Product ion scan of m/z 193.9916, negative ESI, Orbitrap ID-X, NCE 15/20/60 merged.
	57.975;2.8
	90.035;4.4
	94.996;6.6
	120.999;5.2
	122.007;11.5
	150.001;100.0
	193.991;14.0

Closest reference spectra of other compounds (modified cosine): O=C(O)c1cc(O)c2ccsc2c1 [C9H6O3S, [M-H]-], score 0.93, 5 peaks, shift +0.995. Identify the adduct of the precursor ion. [M-H]-. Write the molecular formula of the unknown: C8H5NO3S. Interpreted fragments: 150.001 C7H4NOS-; 122.007 C6H4NS-; 120.999 C6H3NS-. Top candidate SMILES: O=C(O)c1cc2ccsc2c(=O)[nH]1.
